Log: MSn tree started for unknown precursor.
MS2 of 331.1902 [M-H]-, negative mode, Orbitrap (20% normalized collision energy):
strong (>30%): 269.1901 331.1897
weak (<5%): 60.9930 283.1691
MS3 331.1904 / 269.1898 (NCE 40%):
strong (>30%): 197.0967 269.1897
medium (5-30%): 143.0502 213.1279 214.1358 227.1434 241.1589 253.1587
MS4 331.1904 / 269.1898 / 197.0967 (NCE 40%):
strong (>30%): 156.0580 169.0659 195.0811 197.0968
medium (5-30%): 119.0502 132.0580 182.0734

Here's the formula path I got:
C20H27O4-, minus CH2O3 gives C19H25O-, minus C5H12 gives C14H13O-
FORMULA	C20H28O4
CLASS	Hydrophenanthrenes
NP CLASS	Terpenoids > Diterpenoids
NAME	sphaeropsidin C
SMILES	C1CC(C)(C)C2CC(=O)C3=CC(C)(C=C)CCC3(O)C2(C(=O)O)C1
